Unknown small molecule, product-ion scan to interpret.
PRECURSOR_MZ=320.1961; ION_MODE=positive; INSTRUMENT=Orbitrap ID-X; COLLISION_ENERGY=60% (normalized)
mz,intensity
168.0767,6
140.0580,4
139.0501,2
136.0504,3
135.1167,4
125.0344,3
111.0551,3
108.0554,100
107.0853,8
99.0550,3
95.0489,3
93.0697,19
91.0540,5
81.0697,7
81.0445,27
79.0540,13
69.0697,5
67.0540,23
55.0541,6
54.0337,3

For [M+H]+ the neutral molecule weighs 320.1961 - 1.0073 = 319.1888.
Searched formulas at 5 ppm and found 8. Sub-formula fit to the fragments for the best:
C11H26N7O2P +0.8 ppm, 99%
C17H25N3O3 -2.4 ppm, 100%
C10H22FN9O2 +2.4 ppm, 99%
C10H25N9OS -4.6 ppm, 93%
Result: C17H25N3O3 (-2.4 ppm, RDBE 7). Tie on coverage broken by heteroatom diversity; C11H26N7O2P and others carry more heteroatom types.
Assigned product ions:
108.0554 C5H6N3+, loss of C12H20O3
107.0853 C8H11+, loss of C9H15N3O3
93.0697 C7H9+, loss of C10H17N3O3
81.0697 C6H9+, loss of C11H17N3O3
81.0445 C4H5N2+, loss of C13H21NO3
79.0540 C6H7+, loss of C11H19N3O3
67.0540 C5H7+, loss of C12H19N3O3
Match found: C17H25N3O3 / COC(=O)C1c2cn[nH]c2CN1C(=O)CCC1CCCCCC1
